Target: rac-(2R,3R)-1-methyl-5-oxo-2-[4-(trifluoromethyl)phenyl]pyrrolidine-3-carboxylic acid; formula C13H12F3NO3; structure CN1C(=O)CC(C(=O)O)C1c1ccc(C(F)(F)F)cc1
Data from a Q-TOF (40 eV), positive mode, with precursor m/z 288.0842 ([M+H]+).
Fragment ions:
ProductMz | height
---: | ---:
116.0624 | 0.051
145.0461 | 0.042
159.0423 | 0.037
164.0442 | 0.035
165.0518 | 0.457
183.0425 | 0.627
185.0584 | 0.308
188.0694 | 1.000
201.0525 | 0.053
211.0376 | 0.469
214.0847 | 0.034
242.0793 | 0.065
